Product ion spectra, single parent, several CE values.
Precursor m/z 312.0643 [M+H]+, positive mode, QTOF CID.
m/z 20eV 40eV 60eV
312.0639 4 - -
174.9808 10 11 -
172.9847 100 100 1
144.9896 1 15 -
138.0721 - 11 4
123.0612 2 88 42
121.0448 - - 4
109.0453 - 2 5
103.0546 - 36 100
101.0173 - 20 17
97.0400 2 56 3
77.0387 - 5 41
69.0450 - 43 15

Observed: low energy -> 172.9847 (C5H5N2OS2+) base peak; high energy -> 103.0546 (C8H7+) base peak.
Fragments	172.9847 C5H5N2OS2+, 138.0721 C8H9FN+, 123.0612 C8H8F+, 103.0546 C8H7+, 101.0173 C3H5N2S+, 77.0387 C6H5+
Formula	C13H14FN3OS2
Smiles	Cc1nnc(SCC(=O)NCCc2ccccc2F)s1
Name	N-[2-(2-fluorophenyl)ethyl]-2-[(5-methyl-1,3,4-thiadiazol-2-yl)sulfanyl]acetamide
